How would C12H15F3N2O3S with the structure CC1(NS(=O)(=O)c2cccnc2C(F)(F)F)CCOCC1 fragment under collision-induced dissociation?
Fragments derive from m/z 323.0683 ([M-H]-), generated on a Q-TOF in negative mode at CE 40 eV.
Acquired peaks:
[68.997,0.093]
[146.023,1.000]
[161.033,0.168]
[162.018,0.105]
[201.065,0.534]
[213.065,0.100]
[259.106,0.088]
[323.069,0.097]
Ion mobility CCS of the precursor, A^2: 160.9
